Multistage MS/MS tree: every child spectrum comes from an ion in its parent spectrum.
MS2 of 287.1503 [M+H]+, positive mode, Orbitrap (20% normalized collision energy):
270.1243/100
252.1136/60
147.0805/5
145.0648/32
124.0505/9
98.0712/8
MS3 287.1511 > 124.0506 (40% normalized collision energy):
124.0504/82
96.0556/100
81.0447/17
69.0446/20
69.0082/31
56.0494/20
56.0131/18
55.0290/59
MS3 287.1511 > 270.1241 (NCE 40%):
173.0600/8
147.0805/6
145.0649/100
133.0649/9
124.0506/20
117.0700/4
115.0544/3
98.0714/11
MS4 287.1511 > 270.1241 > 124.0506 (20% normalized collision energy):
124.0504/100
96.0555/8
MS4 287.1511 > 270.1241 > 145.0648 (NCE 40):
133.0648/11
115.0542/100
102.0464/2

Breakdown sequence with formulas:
C15H19N4O2+ -(C10H13NO)-> C5H6N3O+
C15H19N4O2+ -(H3N)-> C15H16N3O2+ -(C10H10O)-> C5H6N3O+
C15H19N4O2+ -(H3N)-> C15H16N3O2+ -(C5H7N3O)-> C10H9O+
{"formula": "C15H18N4O2", "smiles": "n1(C)ccc(NC(=O)C2(N)CCc3c(OC)cccc32)n1"}
